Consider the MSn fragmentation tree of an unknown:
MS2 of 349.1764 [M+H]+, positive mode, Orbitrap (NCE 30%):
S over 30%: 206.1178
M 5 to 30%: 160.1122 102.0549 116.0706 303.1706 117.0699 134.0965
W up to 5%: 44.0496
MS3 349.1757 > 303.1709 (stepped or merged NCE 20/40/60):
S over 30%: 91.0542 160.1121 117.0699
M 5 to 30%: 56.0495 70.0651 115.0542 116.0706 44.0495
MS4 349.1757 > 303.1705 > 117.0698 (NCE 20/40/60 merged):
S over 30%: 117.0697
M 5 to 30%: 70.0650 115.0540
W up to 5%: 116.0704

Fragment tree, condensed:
C18H25N2O5+ -(CH2O2)-> C17H23N2O3+ -(C8H14N2O3)-> C9H9+
Formula: C18H24N2O5
Smiles: CC(NC(CCc1ccccc1)C(=O)O)C(=O)N1CCCC1C(=O)O
Name: Enalaprilat
